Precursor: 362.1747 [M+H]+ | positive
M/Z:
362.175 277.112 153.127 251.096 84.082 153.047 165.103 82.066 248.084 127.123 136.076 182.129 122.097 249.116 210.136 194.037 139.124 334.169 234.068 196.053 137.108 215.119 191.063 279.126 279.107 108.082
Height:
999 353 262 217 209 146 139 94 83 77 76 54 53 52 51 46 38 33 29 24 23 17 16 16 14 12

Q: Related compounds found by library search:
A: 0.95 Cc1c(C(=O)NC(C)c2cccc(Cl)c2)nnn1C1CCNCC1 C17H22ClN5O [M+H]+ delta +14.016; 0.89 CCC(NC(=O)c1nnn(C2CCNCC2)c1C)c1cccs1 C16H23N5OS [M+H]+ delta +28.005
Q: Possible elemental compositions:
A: C18H24ClN5O (+1.3 ppm), C20H24FNO4 (-4.2 ppm), C19H19N7O (+6.4 ppm); 61 CHNOPSFCl formulas within 10 ppm
Q: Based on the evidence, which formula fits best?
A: C18H24ClN5O
Q: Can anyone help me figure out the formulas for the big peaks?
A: 194.037 C10H9ClNO+; 153.047 C9H10Cl+; 84.082 C5H10N+; 82.066 C5H8N+
Q: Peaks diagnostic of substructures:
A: 84.082 = tetrahydropyridinium (piperidine type)
Q: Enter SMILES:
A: Cc1c(C(=O)NC(C)(C)c2cccc(Cl)c2)nnn1C1CCNCC1
Q: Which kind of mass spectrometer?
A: Bruker timsTOF Pro 2
Q: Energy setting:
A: 20 eV
Q: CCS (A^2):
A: 202.3
